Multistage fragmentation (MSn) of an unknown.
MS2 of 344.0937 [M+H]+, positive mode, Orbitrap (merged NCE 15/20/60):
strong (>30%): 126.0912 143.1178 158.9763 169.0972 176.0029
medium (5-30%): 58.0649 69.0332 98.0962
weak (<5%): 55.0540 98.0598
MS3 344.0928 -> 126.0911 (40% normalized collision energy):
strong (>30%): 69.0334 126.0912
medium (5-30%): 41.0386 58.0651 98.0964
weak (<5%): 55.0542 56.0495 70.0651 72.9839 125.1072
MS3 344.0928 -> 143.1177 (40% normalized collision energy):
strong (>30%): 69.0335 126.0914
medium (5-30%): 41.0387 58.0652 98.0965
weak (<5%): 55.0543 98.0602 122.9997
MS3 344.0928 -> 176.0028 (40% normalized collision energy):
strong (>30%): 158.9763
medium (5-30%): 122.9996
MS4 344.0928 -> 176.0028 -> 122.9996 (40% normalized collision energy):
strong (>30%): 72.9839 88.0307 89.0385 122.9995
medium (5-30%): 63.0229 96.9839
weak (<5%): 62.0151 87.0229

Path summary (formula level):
C15H20Cl2N3O2+ -(C8H8Cl2N2O)-> C7H12NO+
C15H20Cl2N3O2+ -(C8H5Cl2NO)-> C7H15N2O+
C15H20Cl2N3O2+ -(C8H12N2O2)-> C7H8Cl2N+ -(ClH4N)-> C7H4Cl+
- Assigned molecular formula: C15H19Cl2N3O2
- SMILES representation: CC(CN1CCCC1=O)NC(=O)NCc1cccc(Cl)c1Cl
- Common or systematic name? 1-[(2,3-dichlorophenyl)methyl]-3-[1-(2-oxopyrrolidin-1-yl)propan-2-yl]urea
